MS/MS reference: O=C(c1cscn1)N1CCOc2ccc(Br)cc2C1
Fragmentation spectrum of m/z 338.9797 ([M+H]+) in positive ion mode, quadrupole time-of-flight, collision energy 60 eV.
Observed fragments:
Major (over 30%): 111.001 [C4H3N2S+] 111.985 [C4H2NOS+] | Moderate (5 to 30%): 83.991 [C3H2NS+] 155.028 [C6H7N2OS+]
Ion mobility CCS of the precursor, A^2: 228.1
